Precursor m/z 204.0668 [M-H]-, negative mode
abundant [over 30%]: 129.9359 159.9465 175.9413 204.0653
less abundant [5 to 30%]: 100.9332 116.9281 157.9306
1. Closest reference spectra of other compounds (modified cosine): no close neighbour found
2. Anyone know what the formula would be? C11H11NO3
3. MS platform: Orbitrap ID-X
4. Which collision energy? 15% (normalized)
